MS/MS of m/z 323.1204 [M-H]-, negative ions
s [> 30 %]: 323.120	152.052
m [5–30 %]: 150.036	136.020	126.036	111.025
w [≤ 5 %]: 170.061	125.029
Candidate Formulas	C19H17FN2O2 (+0.8 ppm), C16H21ClF4 (+2.7 ppm), C15H13FN8 (+9.1 ppm); 48 CHNOPSFCl formulas within 10 ppm
Formula	C19H17FN2O2
Smiles	Cc1cccc2[nH]cc(CC(=O)N3CCOc4ccc(F)cc43)c12
Instrument	Bruker timsTOF Pro 2
Collision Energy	stepped 20/40/60 eV
Ccs	172.1
